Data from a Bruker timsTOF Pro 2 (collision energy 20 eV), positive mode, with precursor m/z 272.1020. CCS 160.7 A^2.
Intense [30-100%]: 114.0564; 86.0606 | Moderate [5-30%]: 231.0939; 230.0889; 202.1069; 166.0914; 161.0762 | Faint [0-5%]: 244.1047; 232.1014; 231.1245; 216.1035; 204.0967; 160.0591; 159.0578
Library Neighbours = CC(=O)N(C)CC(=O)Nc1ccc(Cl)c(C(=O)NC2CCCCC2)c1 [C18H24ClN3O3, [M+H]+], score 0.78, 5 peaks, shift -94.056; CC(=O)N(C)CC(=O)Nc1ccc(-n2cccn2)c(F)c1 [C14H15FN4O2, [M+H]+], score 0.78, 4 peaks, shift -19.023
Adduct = [M+H]+
Candidate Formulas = C14H13N3O3 (-3.6 ppm), C11H23Cl2NS (+7.0 ppm), C15H11F2N3 (+9.7 ppm); 25 CHNOPSFCl formulas within 10 ppm
Formula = C14H13N3O3
Fragments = 159.0578 C9H7N2O+; 86.0606 C4H8NO+
Smiles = c1c(-c2noc(CN(C)C(C)=O)n2)oc2ccccc12
